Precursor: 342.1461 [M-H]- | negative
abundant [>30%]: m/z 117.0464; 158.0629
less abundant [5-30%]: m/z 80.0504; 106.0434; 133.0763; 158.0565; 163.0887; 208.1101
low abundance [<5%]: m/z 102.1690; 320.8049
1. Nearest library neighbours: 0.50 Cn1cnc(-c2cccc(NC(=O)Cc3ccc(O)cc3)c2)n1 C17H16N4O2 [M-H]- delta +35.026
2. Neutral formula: C18H21N3O4
3. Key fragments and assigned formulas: 208.1101 C10H14N3O2-; 163.0887 C9H11N2O-; 158.0629 C10H8NO-; 133.0763 C8H9N2-; 117.0464 C7H5N2-
4. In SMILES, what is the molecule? Cn1cc(C(=O)NCc2ccc(C(=O)O)cc2)c(C2CCOCC2)n1
5. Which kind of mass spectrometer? Bruker timsTOF Pro 2
6. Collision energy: 40 eV
7. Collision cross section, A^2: 200.4
